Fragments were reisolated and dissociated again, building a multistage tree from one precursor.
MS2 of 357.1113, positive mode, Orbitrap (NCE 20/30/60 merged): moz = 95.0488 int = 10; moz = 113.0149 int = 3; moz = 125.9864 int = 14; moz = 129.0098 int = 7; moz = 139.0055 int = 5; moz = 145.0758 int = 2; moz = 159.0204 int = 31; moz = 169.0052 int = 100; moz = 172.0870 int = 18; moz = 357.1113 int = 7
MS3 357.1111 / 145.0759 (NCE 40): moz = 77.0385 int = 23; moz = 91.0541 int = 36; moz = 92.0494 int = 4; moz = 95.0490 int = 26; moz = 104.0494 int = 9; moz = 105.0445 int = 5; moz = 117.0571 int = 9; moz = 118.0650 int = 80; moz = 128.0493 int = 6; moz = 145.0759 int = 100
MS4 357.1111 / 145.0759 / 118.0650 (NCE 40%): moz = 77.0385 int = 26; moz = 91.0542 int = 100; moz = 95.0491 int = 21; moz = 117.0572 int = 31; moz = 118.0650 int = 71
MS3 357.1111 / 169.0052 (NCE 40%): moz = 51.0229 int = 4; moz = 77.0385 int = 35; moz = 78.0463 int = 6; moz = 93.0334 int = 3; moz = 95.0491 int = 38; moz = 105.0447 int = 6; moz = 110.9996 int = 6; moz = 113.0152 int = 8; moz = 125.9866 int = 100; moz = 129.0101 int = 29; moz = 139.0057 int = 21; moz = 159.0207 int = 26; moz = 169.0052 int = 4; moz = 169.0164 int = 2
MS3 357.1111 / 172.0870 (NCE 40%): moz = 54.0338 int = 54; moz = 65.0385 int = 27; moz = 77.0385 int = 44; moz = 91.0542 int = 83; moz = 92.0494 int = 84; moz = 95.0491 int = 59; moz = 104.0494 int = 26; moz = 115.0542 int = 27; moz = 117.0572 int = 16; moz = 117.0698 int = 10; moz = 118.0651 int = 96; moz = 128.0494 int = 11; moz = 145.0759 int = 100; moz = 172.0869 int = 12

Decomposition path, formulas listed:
C18H18ClN4O2+, minus C10H12N4 gives C8H6ClO2+
C18H18ClN4O2+, minus C8H8ClNO2 gives C10H10N3+
Adduct	[M+H]+
Formula	C18H17ClN4O2
Smiles	COc1cc(Cl)cc(C(=O)NCCc2cnn(-c3ccccc3)n2)c1
